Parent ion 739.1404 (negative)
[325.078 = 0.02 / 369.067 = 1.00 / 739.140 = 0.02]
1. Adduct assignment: [2M-H]-
2. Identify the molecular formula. C14H15FN4O5S
3. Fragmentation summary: 369.067 C14H14FN4O5S-
4. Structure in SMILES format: Cc1ccc(CS(=O)(=O)N2Cc3n[nH]c(=O)n3CC2C(=O)O)cc1F
5. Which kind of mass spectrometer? Bruker timsTOF Pro 2
6. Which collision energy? 20 eV
7. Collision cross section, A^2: 247.6
